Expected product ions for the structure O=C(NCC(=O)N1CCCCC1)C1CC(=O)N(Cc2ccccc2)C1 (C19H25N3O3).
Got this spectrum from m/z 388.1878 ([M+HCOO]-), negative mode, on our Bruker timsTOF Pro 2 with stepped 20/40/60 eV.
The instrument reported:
S >30%: 342.1823. M 5-30%: 138.0199, 223.1088. W <5%: 229.1204, 257.0938.
